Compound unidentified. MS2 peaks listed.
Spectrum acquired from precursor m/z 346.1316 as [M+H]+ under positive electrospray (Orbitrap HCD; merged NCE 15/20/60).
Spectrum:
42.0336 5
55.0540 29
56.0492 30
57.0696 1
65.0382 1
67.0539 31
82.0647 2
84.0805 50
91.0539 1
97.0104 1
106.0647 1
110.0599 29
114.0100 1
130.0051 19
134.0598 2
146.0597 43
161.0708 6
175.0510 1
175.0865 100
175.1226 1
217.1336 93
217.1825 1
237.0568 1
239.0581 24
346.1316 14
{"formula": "C18H20ClN3O2", "groups": "urea; benzene ring; pyridine; piperidine; aryl chloride", "smiles": "c1(NC(=O)N2CCC(Oc3ccc(Cl)cn3)CC2)cccc(C)c1"}
